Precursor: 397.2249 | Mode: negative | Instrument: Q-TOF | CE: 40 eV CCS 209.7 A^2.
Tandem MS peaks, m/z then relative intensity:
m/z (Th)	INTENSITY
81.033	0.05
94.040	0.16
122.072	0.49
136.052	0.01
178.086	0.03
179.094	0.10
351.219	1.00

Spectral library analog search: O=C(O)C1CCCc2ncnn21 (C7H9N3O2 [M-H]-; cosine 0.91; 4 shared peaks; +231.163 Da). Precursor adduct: [M+HCOO]-. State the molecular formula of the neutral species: C21H28N4O. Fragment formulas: 351.219 C21H27N4O-; 179.094 C8H11N4O-; 122.072 C6H8N3-; 94.040 C4H4N3-; 81.033 C5H5O-. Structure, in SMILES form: Cc1ccc(C2(CNC(=O)C3CCc4nncn4C3)CCCC2)c(C)c1. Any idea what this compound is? N-{[1-(2,4-dimethylphenyl)cyclopentyl]methyl}-5H,6H,7H,8H-[1,2,4]triazolo[4,3-a]pyridine-6-carboxamide.
